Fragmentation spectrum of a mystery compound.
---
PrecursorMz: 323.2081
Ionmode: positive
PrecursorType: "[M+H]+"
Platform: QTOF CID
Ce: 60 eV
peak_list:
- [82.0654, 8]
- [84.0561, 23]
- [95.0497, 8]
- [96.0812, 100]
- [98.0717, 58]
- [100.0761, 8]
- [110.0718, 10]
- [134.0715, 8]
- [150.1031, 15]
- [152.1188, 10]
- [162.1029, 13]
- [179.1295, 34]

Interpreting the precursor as [M+H]+ gives M = 323.2081 - 1.0073, i.e. 322.2008 Da.
Within 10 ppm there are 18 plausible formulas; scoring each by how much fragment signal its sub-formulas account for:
C16H26N4O3 +1.0 ppm, 100%
C14H31N2O4P -4.1 ppm, 97%
C14H23FN8 -6.7 ppm, 100%
C12H22N10O +9.4 ppm, 100%
Fragment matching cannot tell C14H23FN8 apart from C16H26N4O3; the correct formula is C16H26N4O3 (+1.0 ppm, RDBE 6).
Assign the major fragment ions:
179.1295 C9H15N4+, loss of C7H12O3
150.1031 C8H12N3+, loss of C8H15NO3
98.0717 C4H8N3+, loss of C12H19NO3
96.0812 C6H10N+, loss of C10H17N3O3
84.0561 C3H6N3+, loss of C13H21NO3
In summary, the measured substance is C1N(C(=O)CC2(OC)CCC2)CCCC1(O)Cc1nncn1C, of composition C16H26N4O3.
